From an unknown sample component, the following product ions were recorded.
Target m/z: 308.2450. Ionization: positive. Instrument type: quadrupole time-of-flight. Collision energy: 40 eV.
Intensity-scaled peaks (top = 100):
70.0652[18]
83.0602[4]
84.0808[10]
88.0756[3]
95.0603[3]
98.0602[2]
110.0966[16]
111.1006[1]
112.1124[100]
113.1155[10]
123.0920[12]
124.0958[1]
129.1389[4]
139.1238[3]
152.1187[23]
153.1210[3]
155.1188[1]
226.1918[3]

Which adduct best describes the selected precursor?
[M+H]+
Provide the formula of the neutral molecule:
C16H29N5O
What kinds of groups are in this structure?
amide, secondary amine, tertiary amine, piperidine, pyrazole
Best-matching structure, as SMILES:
CCN1CCC(NC(=O)CNC(C)Cn2cc(C)cn2)CC1
